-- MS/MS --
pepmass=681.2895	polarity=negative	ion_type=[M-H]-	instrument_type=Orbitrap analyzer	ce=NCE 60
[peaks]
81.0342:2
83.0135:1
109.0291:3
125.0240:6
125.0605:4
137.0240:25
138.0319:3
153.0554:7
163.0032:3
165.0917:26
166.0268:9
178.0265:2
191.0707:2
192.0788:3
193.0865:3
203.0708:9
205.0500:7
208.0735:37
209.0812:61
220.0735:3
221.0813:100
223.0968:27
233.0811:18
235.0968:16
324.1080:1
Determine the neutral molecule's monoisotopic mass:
682.2989
Formula, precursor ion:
C37H45O12-
For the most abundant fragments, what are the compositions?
235.0968 C13H15O4-, 233.0811 C13H13O4-, 223.0968 C12H15O4-, 221.0813 C12H13O4-, 209.0812 C11H13O4-, 208.0735 C11H12O4-, 203.0708 C12H11O3-, 165.0917 C10H13O2-
Calculated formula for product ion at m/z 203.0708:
C12H11O3-
For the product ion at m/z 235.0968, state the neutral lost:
C24H30O8
Top-ranked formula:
C37H46O12
Rings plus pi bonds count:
15
Can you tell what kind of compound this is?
Phenylpropanoids and polyketides > Diarylheptanoids > Linear diarylheptanoids
Substructures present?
ketone, phenol, methoxy, benzene ring
Annotated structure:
O=C(c1c(O)c(Cc2c(O)c(C)c(OC)c(C(=O)CCC)c2O)c(O)c(Cc2c(O)c(C)c(OC)c(C(=O)CCC)c2O)c1O)C(C)CC
Give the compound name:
Agrimol B
